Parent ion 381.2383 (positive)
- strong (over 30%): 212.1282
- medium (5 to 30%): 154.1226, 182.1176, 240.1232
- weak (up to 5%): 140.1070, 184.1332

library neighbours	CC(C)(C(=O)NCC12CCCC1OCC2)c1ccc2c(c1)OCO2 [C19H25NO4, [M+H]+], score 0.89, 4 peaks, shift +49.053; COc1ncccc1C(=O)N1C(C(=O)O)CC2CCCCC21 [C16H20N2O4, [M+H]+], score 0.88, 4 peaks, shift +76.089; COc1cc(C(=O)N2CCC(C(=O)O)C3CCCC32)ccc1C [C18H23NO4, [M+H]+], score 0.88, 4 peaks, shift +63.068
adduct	[M+H]+
formula	C20H32N2O5
fragments	212.1282 C11H18NO3+, 182.1176 C10H16NO2+, 154.1226 C9H16NO+
rdbe	6
groups	amide; pyrrolidine
smiles	CC1(C)CN(C(=O)COCC(=O)N2CC(C)(C)C3COCC32)C2COCC21
instrument	Orbitrap ID-X
collision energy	NCE 45%
